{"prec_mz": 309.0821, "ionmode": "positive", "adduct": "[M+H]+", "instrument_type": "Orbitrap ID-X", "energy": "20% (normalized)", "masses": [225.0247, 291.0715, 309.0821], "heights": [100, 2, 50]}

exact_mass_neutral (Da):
308.0750
What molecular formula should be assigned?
C15H17ClN2OS
Assign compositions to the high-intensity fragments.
225.0247 C10H10ClN2S+
Putative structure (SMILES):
CCCCC(=O)Nc1ncc(Cc2ccccc2Cl)s1
